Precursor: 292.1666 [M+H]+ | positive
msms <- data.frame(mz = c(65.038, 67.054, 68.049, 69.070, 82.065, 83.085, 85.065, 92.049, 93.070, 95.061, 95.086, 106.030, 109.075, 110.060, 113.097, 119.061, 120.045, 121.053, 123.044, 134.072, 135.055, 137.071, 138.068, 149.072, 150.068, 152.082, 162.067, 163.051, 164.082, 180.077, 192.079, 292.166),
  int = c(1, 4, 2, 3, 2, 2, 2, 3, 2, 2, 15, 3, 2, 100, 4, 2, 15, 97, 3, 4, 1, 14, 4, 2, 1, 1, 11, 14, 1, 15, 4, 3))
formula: C15H21N3O3
fragments: 180.077 C8H10N3O2+; 110.060 C6H8NO+; 95.086 C7H11+
smiles: Cc1cc(-c2nnc(NCC3(C)CCOCC3)o2)c(C)o1
instrument: Bruker timsTOF Pro 2
collision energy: 40 eV
ccs: 173.2
